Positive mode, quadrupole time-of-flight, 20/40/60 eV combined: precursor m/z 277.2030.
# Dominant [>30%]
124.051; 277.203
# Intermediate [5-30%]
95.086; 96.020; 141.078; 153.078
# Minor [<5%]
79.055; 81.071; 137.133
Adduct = [M+H]+
Formula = C15H24N4O
Smiles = CCn1ncc(C(=O)N2CCCC2C2CCCCC2)n1
